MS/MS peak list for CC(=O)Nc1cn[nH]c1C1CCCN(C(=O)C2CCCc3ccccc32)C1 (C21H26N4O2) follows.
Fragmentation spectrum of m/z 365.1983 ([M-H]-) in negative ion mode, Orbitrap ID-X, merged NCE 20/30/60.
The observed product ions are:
Dominant (over 30%)	207.1252
Intermediate (5 to 30%)	138.0667	165.1140	365.1988
Minor (up to 5%)	96.0562	150.0667
